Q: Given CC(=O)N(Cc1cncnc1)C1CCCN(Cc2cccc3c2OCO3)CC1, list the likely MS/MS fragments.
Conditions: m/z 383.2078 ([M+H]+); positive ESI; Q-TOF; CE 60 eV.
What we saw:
strong (>30%): 135.044
medium (5-30%): 77.039 79.054 105.034
CCS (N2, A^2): 192.7
